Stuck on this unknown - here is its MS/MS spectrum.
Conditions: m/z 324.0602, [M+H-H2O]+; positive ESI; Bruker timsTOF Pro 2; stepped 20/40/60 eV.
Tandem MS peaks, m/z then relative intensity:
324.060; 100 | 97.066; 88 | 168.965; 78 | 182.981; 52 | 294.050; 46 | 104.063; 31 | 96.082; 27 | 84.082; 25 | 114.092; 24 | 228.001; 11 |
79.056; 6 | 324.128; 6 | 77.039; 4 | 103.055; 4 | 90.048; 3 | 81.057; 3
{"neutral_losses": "CH2O (formaldehyde) to 294.050", "formula": "C15H20BrNO3", "smiles": "O=C(CCc1ccc(Br)cc1)NCC1(O)CCOCC1"}
